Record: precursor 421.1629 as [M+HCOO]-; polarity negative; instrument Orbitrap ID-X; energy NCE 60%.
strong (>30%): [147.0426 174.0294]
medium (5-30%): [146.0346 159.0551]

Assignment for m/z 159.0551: C7H5N5-. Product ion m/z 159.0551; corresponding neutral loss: C14H16NO4. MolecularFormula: C20H20N6O2. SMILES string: COc1ccc(NC(=O)CCCc2c[nH]c3ccccc23)cc1-n1cnnn1.
